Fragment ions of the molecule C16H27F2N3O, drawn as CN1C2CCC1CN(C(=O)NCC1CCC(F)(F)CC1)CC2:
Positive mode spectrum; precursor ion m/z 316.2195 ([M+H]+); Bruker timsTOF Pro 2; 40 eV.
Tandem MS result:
{"mz": [167.1185, 111.0560, 141.1394, 125.0721, 99.0562, 113.0723, 98.0971, 316.2200, 152.0949, 139.1237, 110.0970, 81.0709], "y": [100, 12, 10, 6, 5, 5, 5, 4, 4, 4, 3, 3], "annotation": ["C9H15N2O+", "C5H7N2O+", "C8H17N2+", "C6H9N2O+", "C4H7N2O+", "C5H9N2O+", "C6H12N+", "C16H28F2N3O+", "C8H12N2O+", "C8H15N2+", "C7H12N+", "C6H9+"]}
CCS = 175.9
